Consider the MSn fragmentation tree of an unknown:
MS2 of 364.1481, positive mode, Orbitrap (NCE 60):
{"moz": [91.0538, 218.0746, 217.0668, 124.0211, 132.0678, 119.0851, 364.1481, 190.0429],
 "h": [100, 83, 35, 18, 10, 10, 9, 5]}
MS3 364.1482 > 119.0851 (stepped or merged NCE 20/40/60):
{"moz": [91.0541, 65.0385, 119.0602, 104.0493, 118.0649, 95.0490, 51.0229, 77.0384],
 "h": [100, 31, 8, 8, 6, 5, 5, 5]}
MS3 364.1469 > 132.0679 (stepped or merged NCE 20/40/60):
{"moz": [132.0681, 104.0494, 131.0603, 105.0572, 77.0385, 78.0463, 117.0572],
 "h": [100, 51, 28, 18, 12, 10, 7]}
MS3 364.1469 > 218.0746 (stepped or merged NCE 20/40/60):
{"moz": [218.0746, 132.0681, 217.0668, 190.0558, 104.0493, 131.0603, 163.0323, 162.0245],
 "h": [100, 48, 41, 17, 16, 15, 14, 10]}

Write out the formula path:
C21H22N3OS+ -(C12H11N3OS)-> C9H11+
C21H22N3OS+ -(C10H10O)-> C11H12N3S+
Question: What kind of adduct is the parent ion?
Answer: [M+H]+
Question: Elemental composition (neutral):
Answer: C21H21N3OS
Question: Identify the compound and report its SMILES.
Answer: n12cc(-c3cccc(NC(=O)C(CC)c4ccccc4)c3)nc1SCC2
